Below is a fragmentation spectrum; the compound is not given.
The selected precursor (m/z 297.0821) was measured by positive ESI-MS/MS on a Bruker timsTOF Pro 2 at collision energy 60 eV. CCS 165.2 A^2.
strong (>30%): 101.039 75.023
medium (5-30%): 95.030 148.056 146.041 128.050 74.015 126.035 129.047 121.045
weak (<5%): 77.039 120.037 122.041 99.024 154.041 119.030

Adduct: [M+H]+
Formula: C12H13FN4O2S
Smiles: c1cc(F)ccc1-n1cc(CNS(=O)(=O)C2CC2)nn1
